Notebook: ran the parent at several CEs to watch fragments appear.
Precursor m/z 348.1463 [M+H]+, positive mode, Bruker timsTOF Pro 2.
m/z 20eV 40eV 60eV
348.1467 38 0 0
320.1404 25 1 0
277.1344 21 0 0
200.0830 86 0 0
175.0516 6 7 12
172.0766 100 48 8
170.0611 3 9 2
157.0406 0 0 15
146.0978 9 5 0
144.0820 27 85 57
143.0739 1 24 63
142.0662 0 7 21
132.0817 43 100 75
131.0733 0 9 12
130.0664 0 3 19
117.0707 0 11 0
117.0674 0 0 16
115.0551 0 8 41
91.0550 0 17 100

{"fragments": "200.0830 C11H10N3O+, 175.0516 C9H7N2O2+, 157.0406 C9H5N2O+, 91.0550 C7H7+", "formula": "C19H17N5O2", "smiles": "Cc1ccc(-n2nnc(C(=O)Nc3ccc4c(c3)C(=O)NC4)c2C)cc1"}
